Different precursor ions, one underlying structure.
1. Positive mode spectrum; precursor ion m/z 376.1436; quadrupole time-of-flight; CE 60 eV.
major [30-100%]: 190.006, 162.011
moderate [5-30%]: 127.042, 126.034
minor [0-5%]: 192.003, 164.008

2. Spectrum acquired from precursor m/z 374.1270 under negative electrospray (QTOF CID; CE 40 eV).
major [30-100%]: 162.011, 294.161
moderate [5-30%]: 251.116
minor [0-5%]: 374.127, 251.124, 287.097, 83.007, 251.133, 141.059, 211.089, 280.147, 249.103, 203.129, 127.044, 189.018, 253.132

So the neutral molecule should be 375.1363 from 376.1436 as [M+H]+, 375.1343 from 374.1270 as [M-H]-.
1. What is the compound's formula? C19H22ClN3O3
2. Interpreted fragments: from the [M+H]+ precursor, 190.006 C10H5ClNO+; 162.011 C9H5ClN+; 127.042 C9H5N+; 126.034 C9H4N+
3. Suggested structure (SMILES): CN(CC(=O)O)C1CCCN(C(=O)c2ccc(Cl)c3cccnc23)CC1
